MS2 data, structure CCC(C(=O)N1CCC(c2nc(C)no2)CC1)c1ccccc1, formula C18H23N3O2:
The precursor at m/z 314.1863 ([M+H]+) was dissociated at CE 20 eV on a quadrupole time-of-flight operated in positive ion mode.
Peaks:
# Abundant, above 30% of base peak
119.086 [C9H11+], 168.114 [C8H14N3O+], 314.186 [C18H24N3O2+]
# Less abundant, 5-30%
91.054 [C7H7+]
Ion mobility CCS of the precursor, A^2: 177.4
